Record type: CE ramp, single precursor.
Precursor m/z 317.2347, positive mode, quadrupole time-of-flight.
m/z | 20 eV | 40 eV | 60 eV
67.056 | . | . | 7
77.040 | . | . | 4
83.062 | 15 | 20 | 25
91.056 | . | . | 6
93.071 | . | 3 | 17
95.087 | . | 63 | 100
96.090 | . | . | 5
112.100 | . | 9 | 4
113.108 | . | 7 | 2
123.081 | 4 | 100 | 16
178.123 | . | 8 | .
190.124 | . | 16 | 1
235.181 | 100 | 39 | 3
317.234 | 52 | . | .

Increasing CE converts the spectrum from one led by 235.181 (C14H23N2O+) to one led by 95.087 (C7H11+).
{"adduct": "[M+H]+", "fragments": "235.181 C14H23N2O+; 190.124 C12H16NO+; 123.081 C8H11O+; 95.087 C7H11+; 93.071 C7H9+; 83.062 C4H7N2+", "formula": "C18H28N4O", "smiles": "N1(C(=O)C2=CCCCCC2)CCN(CC)C(c2nccn2C)C1"}
